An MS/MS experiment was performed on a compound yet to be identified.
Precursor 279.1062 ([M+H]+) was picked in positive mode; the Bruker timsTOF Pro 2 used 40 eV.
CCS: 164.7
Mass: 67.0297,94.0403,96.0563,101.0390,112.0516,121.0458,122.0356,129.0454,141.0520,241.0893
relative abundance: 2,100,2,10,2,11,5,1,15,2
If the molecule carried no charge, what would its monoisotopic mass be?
278.0979
Give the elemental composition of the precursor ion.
C13H13F2N4O+
What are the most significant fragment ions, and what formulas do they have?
141.0520 C8H7F2+, 122.0356 C5H4N3O+, 101.0390 C8H5+, 94.0403 C4H4N3+
What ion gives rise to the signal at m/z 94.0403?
C4H4N3+
From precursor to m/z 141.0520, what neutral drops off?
C5H6N4O
Provide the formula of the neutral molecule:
C13H12F2N4O
Sum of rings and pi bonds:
9
Detected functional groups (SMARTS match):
amide, aniline nitrogen, benzene ring, aryl fluoride
Tentative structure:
Nc1nccnc1C(=O)NCCc1cc(F)cc(F)c1
